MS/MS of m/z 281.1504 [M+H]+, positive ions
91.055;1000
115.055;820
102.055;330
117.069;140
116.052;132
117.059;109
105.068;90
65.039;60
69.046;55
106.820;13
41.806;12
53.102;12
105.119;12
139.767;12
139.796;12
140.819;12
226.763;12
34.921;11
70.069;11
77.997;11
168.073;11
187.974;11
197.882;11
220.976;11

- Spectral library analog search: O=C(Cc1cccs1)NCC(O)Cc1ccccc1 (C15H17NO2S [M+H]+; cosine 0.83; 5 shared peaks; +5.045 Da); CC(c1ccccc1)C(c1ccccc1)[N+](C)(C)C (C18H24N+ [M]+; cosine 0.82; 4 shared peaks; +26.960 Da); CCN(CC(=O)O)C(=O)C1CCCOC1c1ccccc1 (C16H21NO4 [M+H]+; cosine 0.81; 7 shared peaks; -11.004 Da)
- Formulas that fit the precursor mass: C15H16N6 (-1.9 ppm), C14H20N2O4 (+2.9 ppm), C12H22F2N2OS (+3.7 ppm); 19 CHNOPSFCl formulas within 10 ppm
- Elemental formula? C14H20N2O4
- Any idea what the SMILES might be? COC(=O)N(C)CC(=O)NC(CO)Cc1ccccc1
- Instrument: Bruker timsTOF Pro 2
- Energy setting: 60 eV
